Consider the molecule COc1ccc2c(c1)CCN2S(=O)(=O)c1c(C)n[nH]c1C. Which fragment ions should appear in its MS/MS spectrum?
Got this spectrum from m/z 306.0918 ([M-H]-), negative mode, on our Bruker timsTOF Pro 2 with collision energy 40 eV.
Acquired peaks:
            m/z (Th)    RelativeIntensity           assignment
--------------------------------------------------------------
              94.053                  100              C5H6N2-
             110.049                    9
             158.016                   36           C5H6N2O2S-
